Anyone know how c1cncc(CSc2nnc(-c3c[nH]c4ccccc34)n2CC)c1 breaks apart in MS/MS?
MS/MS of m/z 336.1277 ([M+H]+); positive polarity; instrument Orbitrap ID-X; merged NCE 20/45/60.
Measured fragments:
MID (5-30%): 92.0492 124.0213 185.0820 213.1136 216.0464 244.0778
HIGH (above 30% of base peak): 243.0699 336.1276
